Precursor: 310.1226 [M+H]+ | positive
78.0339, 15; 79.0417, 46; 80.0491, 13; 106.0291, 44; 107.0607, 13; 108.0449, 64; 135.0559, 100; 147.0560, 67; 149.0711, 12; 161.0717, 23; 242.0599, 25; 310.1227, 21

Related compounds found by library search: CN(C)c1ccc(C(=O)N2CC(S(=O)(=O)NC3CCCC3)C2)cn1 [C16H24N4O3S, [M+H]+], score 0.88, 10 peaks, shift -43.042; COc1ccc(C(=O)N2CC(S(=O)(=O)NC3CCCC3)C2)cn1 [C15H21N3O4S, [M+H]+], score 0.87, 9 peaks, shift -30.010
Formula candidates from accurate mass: C14H19N3O3S (+2.0 ppm), C11H17F6NO2 (-3.3 ppm), C13H24ClNO3S (-3.9 ppm), C16H17F2NO3 (-7.5 ppm), C12H18F3N3OS (+9.9 ppm); 38 CHNOPSFCl formulas within 10 ppm
Which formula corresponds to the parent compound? C14H19N3O3S
Which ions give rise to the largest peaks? 242.0599 C9H12N3O3S+, 161.0717 C9H9N2O+, 147.0560 C8H7N2O+, 135.0559 C7H7N2O+, 108.0449 C6H6NO+, 106.0291 C6H4NO+, 79.0417 C5H5N+, 78.0339 C5H4N+
Degree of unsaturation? 7
Structural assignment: O=C(c1cccnc1)N1CC(S(=O)(=O)NC2CCCC2)C1
Name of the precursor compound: N-cyclopentyl-1-(pyridine-3-carbonyl)azetidine-3-sulfonamide
Instrument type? Bruker timsTOF Pro 2
Which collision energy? 40 eV
CCS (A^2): 179.0
